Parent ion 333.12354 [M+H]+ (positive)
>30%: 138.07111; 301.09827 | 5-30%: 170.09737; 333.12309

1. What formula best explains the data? C17H17FN2O4
2. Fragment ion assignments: 301.09827 C16H14FN2O3+, 170.09737 C9H13FNO+, 138.07111 C8H9FN+
3. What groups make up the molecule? methoxy, urea, benzene ring, aryl fluoride
4. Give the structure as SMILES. COC(CNC(=O)Nc1ccc2c(c1)OCO2)c1cccc(F)c1
5. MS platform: Orbitrap ID-X
6. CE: 15% (normalized)
